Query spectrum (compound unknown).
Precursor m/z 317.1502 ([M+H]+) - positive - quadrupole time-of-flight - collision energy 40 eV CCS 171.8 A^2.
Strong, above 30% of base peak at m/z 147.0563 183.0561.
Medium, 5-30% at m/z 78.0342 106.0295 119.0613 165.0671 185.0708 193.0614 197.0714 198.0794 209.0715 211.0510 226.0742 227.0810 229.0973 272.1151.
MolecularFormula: C17H20N2O4. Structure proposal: CCOC(=O)c1cccnc1N1CCOC(c2ccc(C)o2)C1.
